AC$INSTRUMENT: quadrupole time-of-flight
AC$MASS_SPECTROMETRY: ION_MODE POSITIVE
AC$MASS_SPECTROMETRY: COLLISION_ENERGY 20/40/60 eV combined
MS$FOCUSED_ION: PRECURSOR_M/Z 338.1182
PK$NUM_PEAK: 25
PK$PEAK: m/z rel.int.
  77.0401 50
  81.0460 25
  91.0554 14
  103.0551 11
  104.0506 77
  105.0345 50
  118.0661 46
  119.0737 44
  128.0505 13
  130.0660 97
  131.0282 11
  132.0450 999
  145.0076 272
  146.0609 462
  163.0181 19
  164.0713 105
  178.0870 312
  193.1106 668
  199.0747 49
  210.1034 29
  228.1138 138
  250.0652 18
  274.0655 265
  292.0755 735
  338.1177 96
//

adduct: [M+H]+
neutral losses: C2H6O (ethanol) to 292.0755
formula: C15H19N3O4S
smiles: CCOC(=O)c1ccccc1N(CC)S(=O)(=O)c1cn(C)cn1
